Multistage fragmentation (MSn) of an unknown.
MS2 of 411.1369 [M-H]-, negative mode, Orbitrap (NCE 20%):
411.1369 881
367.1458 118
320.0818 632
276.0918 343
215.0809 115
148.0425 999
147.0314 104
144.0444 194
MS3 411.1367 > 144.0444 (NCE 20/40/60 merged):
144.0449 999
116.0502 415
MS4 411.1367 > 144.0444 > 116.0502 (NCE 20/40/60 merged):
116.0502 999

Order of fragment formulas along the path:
C22H23N2O4S- -(C13H17NO3S)-> C9H6NO- -(CO)-> C8H6N-
Formula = C22H24N2O4S
Smiles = c1ccc(COc2ccc3c(ccn3CC(=O)NC(CCSC)C(=O)O)c2)cc1
